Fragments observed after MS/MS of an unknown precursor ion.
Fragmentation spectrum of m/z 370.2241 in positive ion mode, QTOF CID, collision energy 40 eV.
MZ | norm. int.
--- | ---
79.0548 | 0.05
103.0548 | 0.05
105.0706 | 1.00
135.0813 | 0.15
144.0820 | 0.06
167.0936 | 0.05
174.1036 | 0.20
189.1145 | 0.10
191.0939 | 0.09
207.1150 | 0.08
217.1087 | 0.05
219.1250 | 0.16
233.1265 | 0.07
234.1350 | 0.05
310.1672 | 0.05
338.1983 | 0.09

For [M+H]+ the neutral molecule weighs 370.2241 - 1.0073 = 369.2168.
At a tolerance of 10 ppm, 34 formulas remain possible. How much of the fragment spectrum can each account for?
C20H27N5O2 +0.9 ppm, 100%
C18H32N3O3P -3.5 ppm, 97%
C20H32FNO2S +8.2 ppm, 97%
Highest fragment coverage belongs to C20H27N5O2, which deviates by +0.9 ppm and has RDBE 10.
With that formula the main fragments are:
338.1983 C19H24N5O+, loss of methanol (CH4O)
219.1250 C11H15N4O+, loss of C9H13NO
191.0939 C9H11N4O+, loss of C11H17NO
189.1145 C10H13N4+, loss of C10H15NO2
174.1036 C10H12N3+, loss of C10H16N2O2
135.0813 C9H11O+, loss of C11H17N5O
105.0706 C8H9+, loss of C12H19N5O2
Annotation: COCc1cccc(CNC2CCN(c3nc(C(N)=O)nc(C)c3C)C2)c1, C20H27N5O2
